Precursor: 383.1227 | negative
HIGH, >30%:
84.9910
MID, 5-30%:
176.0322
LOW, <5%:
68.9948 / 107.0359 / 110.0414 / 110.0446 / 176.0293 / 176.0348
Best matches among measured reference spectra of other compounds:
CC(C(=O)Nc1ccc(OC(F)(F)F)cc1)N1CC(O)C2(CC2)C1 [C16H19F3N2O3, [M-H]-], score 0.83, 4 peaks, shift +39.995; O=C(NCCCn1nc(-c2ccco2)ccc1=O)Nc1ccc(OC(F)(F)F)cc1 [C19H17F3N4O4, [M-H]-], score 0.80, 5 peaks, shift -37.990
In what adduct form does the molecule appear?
[M-H]-
MONOISOTOPIC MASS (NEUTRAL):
384.1297
Which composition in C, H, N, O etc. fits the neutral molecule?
C18H19F3N2O4
The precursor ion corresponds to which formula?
C18H18F3N2O4-
Write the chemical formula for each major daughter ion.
84.9910 CF3O-
Name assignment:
3-[2-(3,4-dimethoxyphenyl)ethyl]-1-[4-(trifluoromethoxy)phenyl]urea
Resolved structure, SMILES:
COc1ccc(CCNC(=O)Nc2ccc(OC(F)(F)F)cc2)cc1OC
Which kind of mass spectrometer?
Bruker timsTOF Pro 2
Collision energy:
60 eV
CCS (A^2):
187.3
